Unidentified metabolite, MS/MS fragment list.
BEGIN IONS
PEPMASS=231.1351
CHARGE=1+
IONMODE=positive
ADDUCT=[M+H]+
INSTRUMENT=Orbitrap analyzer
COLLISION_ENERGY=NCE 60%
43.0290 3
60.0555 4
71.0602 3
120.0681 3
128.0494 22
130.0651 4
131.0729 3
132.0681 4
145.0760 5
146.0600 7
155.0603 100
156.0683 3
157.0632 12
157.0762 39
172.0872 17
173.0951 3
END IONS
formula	C11H14N6
smiles	N=C(N)c1cccc2c1CCC2=NN=C(N)N
name	Sardomozide
